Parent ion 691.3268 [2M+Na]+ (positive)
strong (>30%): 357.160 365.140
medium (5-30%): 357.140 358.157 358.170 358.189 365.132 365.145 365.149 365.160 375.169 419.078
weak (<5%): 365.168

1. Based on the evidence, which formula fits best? C18H23FN2O3
2. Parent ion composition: C36H46F2N4NaO6+
3. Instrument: Bruker timsTOF Pro 2
4. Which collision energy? 20 eV
5. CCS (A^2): 256.8
